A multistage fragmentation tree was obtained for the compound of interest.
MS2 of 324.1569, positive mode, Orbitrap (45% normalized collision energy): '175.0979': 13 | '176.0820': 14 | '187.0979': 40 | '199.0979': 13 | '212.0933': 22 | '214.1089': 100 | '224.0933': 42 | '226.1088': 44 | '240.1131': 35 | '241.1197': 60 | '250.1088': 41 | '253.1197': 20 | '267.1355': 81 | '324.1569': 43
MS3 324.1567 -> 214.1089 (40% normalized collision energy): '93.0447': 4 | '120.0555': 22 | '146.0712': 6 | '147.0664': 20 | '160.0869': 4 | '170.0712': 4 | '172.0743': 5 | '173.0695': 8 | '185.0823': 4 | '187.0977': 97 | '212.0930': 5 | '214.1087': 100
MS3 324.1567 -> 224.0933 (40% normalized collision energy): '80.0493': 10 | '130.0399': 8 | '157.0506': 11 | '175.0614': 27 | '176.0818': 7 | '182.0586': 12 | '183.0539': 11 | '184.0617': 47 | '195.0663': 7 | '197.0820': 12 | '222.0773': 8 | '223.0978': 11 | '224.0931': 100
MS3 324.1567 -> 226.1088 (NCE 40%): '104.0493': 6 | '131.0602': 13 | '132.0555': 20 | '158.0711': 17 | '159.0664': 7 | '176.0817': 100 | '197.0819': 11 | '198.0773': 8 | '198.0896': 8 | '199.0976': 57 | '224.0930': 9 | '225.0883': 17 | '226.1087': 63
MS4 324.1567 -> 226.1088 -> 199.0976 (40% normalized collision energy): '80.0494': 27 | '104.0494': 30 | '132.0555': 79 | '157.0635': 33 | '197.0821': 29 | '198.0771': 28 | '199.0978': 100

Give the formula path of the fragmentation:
C16H18N7O+ -(C4H8N2O)-> C12H10N5+
{"adduct": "[M+H]+", "formula": "C16H17N7O", "smiles": "n1(C2CCNC2=O)cc(Nc2nccn3nc(C4CC4)cc23)cn1"}
